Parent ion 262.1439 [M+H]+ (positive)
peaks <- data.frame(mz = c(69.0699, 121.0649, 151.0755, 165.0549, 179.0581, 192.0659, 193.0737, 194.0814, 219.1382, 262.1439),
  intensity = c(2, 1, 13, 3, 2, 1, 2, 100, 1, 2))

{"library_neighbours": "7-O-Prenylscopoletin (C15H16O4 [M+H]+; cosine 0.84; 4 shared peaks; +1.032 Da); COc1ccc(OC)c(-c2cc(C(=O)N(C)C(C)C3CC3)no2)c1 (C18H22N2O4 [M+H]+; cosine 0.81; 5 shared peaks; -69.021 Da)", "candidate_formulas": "C15H19NO3 (+0.5 ppm), C8H19N7OS (-2.1 ppm), C10H20ClN5O (+3.8 ppm), C12H20FNO4 (-3.9 ppm), C9H20N5O2P (+4.4 ppm); 6 CHNOPSFCl formulas within 5 ppm", "formula": "C15H19NO3", "class": "Isoindolines", "np_class": "Alkaloids; Pseudoalkaloids; Isoindole alkaloids", "name": "Zinnimidine", "smiles": "Cc1c(OCC=C(C)C)cc2c(c1OC)CNC2=O", "main_genus": "Alternaria", "instrument": "Orbitrap ID-X", "collision_energy": "NCE 30"}
